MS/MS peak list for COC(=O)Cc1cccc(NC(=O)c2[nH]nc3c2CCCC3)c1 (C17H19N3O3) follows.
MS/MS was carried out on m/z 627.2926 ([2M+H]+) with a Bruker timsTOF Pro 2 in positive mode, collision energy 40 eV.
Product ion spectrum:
30-100% | 149.0720
5-30% | 153.1233, 254.1204
